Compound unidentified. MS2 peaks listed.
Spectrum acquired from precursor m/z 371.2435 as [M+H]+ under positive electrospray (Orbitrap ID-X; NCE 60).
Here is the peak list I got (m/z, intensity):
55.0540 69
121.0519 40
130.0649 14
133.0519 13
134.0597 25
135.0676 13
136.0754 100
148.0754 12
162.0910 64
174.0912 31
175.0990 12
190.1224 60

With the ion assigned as [M+H]+, the free molecule has mass 371.2435 - 1.0073 = 370.2362.
Candidates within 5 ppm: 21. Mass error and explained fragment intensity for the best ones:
C21H30N4O2 -1.8 ppm, 100%
C14H27FN10O +2.4 ppm, 100%
C18H31FN4O3 -4.8 ppm, 90%
Coverage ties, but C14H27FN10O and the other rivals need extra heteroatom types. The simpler C21H30N4O2 is right (-1.8 ppm; RDBE 9).
Fragments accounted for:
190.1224 C12H16NO+, loss of C9H15N3O
174.0912 C11H12NO+, loss of C10H19N3O
162.0910 C10H12NO+, loss of C11H19N3O
136.0754 C8H10NO+, loss of C13H21N3O
55.0540 C4H7+, loss of C17H24N4O2
Q: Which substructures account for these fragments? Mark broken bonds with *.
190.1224 *C1CCN(c2ccccc2OC)CC1
174.0912 *Oc1ccccc1N1CCC(*)CC1
Our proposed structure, COc1ccccc1N1CCC(NC2CC(Cn3cccn3)CC2O)CC1, matches the formula C21H30N4O2.
